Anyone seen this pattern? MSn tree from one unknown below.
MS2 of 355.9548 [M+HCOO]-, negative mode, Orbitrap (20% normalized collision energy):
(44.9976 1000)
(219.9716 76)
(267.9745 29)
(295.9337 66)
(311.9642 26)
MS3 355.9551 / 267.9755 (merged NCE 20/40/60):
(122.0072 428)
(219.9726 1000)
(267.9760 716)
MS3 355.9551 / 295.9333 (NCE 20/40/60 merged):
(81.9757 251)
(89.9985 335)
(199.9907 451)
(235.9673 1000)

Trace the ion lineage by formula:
C14H8Cl2NO4S-, minus C2O4 gives C12H8Cl2NS-
C14H8Cl2NO4S-, minus C2H4O2 gives C12H4Cl2NO2S-
1. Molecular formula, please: C13H7Cl2NO2S
2. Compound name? 2-Oxo-4-(methylthio)-6-(3,4-dichlorophenyl)-2H-pyran-3-carbonitrile
3. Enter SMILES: CSc1cc(-c2ccc(Cl)c(Cl)c2)oc(=O)c1C#N
